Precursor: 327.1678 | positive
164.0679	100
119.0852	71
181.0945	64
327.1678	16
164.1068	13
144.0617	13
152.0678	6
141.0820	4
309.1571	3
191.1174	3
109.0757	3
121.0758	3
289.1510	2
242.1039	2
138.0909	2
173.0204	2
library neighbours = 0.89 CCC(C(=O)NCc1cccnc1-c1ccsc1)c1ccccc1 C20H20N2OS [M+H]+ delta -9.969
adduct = [M+H]+
formula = C17H21F3N2O
rdbe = 7
smiles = CCc1cccc(CC(=O)NCC23CNCC2(C(F)(F)F)C3)c1
instrument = Orbitrap ID-X
collision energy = NCE 30%
